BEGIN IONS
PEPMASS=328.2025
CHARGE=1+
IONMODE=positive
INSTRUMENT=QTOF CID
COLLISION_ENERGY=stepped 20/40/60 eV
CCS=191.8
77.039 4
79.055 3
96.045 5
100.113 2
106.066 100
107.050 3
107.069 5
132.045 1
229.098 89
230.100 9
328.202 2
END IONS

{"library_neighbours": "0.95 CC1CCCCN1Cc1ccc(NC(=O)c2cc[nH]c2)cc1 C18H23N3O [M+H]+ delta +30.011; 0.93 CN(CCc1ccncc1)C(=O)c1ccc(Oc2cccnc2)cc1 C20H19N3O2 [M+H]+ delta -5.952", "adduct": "[M+H]+", "formula": "C19H25N3O2", "fragments": "229.098 C13H13N2O2+; 106.066 C7H8N+; 96.045 C5H6NO+; 77.039 C6H5+", "smiles": "Cc1cc(CC(=O)Nc2ccc(CN3CCCC(C)C3)cc2)no1"}
